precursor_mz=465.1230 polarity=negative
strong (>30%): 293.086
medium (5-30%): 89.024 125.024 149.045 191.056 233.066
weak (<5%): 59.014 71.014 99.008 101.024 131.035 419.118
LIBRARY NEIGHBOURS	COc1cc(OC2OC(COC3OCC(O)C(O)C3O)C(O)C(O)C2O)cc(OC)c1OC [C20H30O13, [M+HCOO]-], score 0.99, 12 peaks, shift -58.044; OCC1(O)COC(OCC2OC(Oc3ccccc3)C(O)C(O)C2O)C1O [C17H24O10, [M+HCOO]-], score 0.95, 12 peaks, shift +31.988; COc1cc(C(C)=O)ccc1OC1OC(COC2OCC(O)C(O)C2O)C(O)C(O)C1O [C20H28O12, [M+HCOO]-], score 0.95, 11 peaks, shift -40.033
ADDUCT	[M+HCOO]-
NEUTRAL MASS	420.1268
CANDIDATE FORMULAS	C13H20N6O10 (+1.7 ppm), C18H22F2O9 (+3.8 ppm), C17H24O12 (-4.7 ppm); 113 CHNOPSFCl formulas within 5 ppm
FORMULA	C17H24O12
PRECURSOR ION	C18H25O14-
SMILES	Cc1occc(=O)c1OC1OC(COC2OCC(O)(CO)C2O)C(O)C(O)C1O
INSTRUMENT	Orbitrap ID-X
COLLISION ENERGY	NCE 20
